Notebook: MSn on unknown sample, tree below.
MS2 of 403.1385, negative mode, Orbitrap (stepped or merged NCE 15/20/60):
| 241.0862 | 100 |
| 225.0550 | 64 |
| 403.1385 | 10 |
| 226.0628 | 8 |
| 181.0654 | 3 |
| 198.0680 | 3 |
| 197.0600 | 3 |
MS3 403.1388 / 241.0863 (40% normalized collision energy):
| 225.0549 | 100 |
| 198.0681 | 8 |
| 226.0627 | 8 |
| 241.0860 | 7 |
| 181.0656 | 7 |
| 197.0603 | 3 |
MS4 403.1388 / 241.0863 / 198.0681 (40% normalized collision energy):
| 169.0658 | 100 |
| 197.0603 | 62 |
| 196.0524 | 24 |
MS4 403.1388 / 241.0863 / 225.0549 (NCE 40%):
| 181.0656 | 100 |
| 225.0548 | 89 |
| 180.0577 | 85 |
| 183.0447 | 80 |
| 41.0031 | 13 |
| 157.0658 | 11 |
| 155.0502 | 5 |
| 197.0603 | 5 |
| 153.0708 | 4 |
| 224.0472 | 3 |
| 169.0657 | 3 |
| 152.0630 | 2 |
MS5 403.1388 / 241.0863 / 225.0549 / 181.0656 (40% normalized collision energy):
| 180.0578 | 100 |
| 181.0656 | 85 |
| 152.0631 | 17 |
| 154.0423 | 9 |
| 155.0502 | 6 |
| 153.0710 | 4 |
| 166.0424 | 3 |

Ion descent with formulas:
C21H23O8-, minus C6H10O5 gives C15H13O3-, minus C2H3O gives C13H10O2-
C21H23O8-, minus C6H10O5 gives C15H13O3-, minus CH4 gives C14H9O3-, minus CO2 gives C13H9O-
1. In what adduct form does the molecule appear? [M-H]-
2. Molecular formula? C21H24O8
3. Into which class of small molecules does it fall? Phenylpropanoids and polyketides > Stilbenes > Stilbene glycosides
4. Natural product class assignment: Shikimates and Phenylpropanoids; Stilbenoids; Monomeric stilbenes
5. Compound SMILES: COc1cc(O)cc(C=Cc2ccc(OC3OC(CO)C(O)C(O)C3O)cc2)c1
6. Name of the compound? Pinostilbenoside
7. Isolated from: Pinus sibirica, Pinus sylvestris
